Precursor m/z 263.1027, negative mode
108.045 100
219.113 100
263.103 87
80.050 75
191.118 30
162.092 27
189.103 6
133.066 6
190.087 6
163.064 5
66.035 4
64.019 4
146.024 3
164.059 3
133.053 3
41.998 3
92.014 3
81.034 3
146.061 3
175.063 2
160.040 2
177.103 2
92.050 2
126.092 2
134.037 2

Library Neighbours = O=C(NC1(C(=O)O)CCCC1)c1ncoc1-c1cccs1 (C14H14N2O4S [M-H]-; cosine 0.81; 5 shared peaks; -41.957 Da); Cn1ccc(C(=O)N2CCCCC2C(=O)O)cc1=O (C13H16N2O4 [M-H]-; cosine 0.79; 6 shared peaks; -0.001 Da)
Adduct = [M-H]-
Neutral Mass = 264.1110
Candidate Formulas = C8H16F4N2O3 (+1.0 ppm), C14H17FN2S (+1.2 ppm), C13H19ClF2O (+2.8 ppm), C13H16N2O4 (-3.9 ppm); 8 CHNOPSFCl formulas within 5 ppm
Formula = C13H16N2O4
Precursor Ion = C13H15N2O4-
Fragments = 219.113 C12H15N2O2-; 191.118 C11H15N2O-; 189.103 C11H13N2O-; 108.045 C6H6NO-; 80.050 C5H6N-
Diagnostic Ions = 41.998 = cyanate
Smiles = c1cc(C(=O)N2CCC(C(=O)O)CC2)cc(=O)n1C
Instrument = Orbitrap ID-X, MSn scans merged into one pseudo-MS2
Collision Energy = merged NCE 20/30/40/60
